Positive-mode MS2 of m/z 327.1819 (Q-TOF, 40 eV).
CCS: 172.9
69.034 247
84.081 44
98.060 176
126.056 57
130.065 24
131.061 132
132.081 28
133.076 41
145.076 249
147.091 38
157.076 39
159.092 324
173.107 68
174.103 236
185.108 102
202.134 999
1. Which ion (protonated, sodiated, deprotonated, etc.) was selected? [M+H]+
2. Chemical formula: C18H22N4O2
3. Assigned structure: N#Cc1ccccc1N1CCCN(C(=O)CNC(=O)C2CC2)CC1
